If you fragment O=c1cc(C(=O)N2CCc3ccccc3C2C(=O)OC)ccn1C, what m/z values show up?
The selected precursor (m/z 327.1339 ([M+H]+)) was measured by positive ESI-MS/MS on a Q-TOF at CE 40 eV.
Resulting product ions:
strong (>30%): 80.049 108.045 136.040
medium (5-30%): 78.034 109.052 132.081 267.113
weak (<5%): 67.018 130.065 239.118
